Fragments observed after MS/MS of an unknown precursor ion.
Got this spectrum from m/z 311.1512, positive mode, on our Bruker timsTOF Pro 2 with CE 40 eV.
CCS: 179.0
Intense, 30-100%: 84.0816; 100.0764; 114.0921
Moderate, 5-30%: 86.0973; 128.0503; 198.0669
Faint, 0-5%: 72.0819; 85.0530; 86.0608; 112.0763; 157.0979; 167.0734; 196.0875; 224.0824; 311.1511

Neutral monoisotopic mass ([M+H]+): 311.1512 - 1.0073 = 310.1439 Da
At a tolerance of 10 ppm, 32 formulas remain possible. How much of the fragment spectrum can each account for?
C14H19FN4O3 -0.6 ppm, 100%
C9H20ClFN8O +2.1 ppm, 98%
C15H23N2O3P -2.3 ppm, 100%
C17H18N4O2 +3.1 ppm, 100%
C10H15FN10O +8.0 ppm, 99%
Coverage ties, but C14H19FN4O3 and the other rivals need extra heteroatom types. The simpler C17H18N4O2 is right (+3.1 ppm; RDBE 11).
Here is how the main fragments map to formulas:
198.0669 C11H8N3O+, loss of C6H11NO
128.0503 C9H6N+, loss of C8H13N3O2
114.0921 C6H12NO+, loss of C11H7N3O
100.0764 C5H10NO+, loss of C12H9N3O; methylene-morpholinium
84.0816 C5H10N+, loss of C12H9N3O2
Record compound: 2-[5-(4-ethylmorpholin-2-yl)-1,3,4-oxadiazol-2-yl]quinoline [C17H18N4O2] c1cccc2nc(-c3nnc(C4CN(CC)CCO4)o3)ccc12
